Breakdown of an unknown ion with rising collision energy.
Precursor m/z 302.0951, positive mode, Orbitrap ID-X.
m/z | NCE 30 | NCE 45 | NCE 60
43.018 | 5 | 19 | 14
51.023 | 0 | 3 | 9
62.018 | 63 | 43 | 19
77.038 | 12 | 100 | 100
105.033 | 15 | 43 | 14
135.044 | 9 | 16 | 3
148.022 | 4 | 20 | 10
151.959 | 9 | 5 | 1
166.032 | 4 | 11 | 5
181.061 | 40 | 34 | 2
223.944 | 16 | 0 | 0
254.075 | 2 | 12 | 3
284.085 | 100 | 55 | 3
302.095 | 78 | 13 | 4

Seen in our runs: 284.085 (C15H14N3OS+) tops the low-energy scan, 77.038 (C6H5+) tops the high-energy scan.
Question: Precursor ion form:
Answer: [M+H]+
Question: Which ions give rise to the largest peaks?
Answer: 284.085 C15H14N3OS+; 254.075 C14H12N3S+; 166.032 C8H8NOS+; 148.022 C8H6NS+; 105.033 C7H5O+; 77.038 C6H5+; 43.018 C2H3O+
Question: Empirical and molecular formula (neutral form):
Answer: C15H15N3O2S
Question: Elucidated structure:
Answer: CSc1ccccc1NC(=O)c1cc2c(nn1)CCOC2
